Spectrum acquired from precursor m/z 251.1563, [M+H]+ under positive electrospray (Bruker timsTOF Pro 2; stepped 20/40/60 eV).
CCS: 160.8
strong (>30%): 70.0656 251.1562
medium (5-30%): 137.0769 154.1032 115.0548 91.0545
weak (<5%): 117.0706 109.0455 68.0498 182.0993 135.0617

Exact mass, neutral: 250.1481. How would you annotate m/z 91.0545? C7H7+. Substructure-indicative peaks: 109.0455 = fluorobenzyl, 91.0545 = benzyl/tropylium, 70.0656 = pyrrolinium (proline/pyrrolidine immonium). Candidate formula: C14H19FN2O. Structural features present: amide; secondary amine; benzene ring; pyrrolidine; aryl fluoride. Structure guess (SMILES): Cc1cc(CCNC(=O)C2CCCN2)ccc1F.
